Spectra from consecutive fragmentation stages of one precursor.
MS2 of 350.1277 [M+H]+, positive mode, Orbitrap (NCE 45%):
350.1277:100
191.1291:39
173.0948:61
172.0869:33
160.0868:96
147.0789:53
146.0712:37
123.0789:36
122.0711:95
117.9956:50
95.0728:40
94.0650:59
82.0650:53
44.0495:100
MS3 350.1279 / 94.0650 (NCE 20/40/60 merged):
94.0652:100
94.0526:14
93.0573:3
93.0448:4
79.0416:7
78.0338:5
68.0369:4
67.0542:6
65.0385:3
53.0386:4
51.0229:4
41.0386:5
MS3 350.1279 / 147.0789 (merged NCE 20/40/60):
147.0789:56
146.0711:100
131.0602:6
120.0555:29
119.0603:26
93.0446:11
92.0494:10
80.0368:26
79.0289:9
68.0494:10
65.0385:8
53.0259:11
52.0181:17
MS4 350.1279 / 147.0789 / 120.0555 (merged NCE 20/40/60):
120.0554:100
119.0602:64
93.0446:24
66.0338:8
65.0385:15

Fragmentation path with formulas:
C15H20N5O3S+, minus C9H12N4O3S gives C6H8N+
C15H20N5O3S+, minus C7H11N2O3S gives C8H9N3+, minus C2H3 gives C6H6N3+
1. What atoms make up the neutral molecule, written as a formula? C15H19N5O3S
2. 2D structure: Cc1noc(C)c1S(=O)(=O)N1CC2CN(c3cnccn3)CC2C1
